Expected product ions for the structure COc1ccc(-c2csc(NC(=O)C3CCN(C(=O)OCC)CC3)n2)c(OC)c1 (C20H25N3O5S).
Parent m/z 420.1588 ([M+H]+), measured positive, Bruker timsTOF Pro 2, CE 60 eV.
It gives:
**S (>30%)** 84.0812 [C5H10N+] 163.0634 180.0246 195.0465 222.0463 237.0700 248.0254
**M (5-30%)** 94.0652 [C6H8N+] 112.0759 [C6H10NO+] 128.0711 [C6H10NO2+] 134.0607 [C8H8NO+] 135.0674 [C8H9NO+] 151.0762 164.0292 165.0007 179.0312 205.0144 210.0584 224.0430 263.0485 [C12H11N2O3S+]
Ion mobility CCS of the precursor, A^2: 196.7
